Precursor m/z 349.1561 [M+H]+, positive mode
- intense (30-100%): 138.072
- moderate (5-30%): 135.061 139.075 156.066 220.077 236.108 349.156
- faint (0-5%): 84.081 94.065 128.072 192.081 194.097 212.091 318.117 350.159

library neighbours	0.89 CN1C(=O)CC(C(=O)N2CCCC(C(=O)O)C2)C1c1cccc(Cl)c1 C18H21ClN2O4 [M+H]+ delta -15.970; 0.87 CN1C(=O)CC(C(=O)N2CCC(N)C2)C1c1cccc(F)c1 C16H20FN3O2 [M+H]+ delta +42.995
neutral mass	348.1485
candidate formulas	C18H21FN2O4 (+0.8 ppm), C20H25ClO3 (-1.1 ppm), C10H26ClFN6O2S (-6.4 ppm), C16H21ClN6O (+6.6 ppm); 66 CHNOPSFCl formulas within 10 ppm
formula	C18H21FN2O4
fragments	236.108 C13H15FNO2+, 220.077 C12H11FNO2+, 212.091 C10H14NO4+, 138.072 C8H9FN+, 135.061 C9H8F+
rdbe	9
groups	carboxylic acid, amide, lactam, benzene ring, piperidine, aryl fluoride
smiles	CN1C(=O)CC(C(=O)N2CCC(C(=O)O)CC2)C1c1ccc(F)cc1
instrument	Bruker timsTOF Pro 2
collision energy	stepped 20/40/60 eV
ccs	207.0
